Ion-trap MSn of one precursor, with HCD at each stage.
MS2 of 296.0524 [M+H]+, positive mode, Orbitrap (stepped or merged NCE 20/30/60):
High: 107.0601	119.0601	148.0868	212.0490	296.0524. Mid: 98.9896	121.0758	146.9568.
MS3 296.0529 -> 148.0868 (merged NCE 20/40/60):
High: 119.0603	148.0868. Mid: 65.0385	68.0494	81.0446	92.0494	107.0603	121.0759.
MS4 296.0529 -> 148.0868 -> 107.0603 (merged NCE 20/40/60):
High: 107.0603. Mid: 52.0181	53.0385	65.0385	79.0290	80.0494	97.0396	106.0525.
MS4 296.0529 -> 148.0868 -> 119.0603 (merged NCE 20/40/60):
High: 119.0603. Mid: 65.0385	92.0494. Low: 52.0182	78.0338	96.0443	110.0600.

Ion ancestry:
C12H14N3O2S2+ -(C4H4O2S2)-> C8H10N3+ -(C2H3N)-> C6H7N2+
C12H14N3O2S2+ -(C4H4O2S2)-> C8H10N3+ -(CH3N)-> C7H7N2+
Q: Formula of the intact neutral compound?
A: C12H13N3O2S2
Q: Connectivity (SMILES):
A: O=S(=O)(c1cccs1)N1CCC(c2cnccn2)C1
